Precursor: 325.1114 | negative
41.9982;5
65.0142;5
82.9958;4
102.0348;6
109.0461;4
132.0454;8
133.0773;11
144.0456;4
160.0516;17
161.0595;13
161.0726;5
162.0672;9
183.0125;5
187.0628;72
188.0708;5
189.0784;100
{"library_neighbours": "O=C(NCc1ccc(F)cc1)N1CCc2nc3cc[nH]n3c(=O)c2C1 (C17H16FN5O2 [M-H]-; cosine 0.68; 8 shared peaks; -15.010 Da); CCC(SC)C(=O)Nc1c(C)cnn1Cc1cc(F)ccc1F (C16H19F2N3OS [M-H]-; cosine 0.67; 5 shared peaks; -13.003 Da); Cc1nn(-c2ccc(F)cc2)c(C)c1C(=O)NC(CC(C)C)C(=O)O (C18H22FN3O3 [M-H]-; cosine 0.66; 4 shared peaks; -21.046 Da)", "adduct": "[M-H]-", "neutral_mass": "326.1179", "formula": "C17H15FN4O2", "diagnostic_ions": "41.9982 = cyanate", "smiles": "O=C(Cc1ccccc1F)N1CCc2c(nc3cc[nH]n3c2=O)C1", "instrument": "Orbitrap ID-X", "collision_energy": "60% (normalized)"}
